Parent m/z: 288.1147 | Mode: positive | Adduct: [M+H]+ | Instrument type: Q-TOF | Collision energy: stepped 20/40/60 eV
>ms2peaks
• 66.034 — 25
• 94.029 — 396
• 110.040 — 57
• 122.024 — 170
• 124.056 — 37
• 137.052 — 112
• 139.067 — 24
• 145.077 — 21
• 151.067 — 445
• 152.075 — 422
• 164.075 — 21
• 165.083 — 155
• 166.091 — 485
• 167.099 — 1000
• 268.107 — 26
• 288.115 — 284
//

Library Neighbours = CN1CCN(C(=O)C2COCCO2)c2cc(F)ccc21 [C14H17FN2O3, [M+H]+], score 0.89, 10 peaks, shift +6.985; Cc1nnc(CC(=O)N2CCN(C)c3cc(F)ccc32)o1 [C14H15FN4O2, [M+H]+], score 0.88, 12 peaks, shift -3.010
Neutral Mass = 287.1070
Candidate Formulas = C16H18NO2P (-0.3 ppm), C15H14FN3O2 (+1.5 ppm), C10H17F4N3S (-1.8 ppm), C10H17N5O3S (+7.7 ppm); 31 CHNOPSFCl formulas within 10 ppm
Formula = C15H14FN3O2
Precursor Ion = C15H15FN3O2+
Smiles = CN1CCN(C(=O)c2ncccc2O)c2ccc(F)cc21
